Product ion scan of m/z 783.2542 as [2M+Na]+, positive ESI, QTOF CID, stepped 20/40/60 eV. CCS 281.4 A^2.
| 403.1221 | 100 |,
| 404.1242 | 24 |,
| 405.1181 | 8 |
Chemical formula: C17H21FN4O3S. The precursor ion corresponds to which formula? C34H42F2N8NaO6S2+.
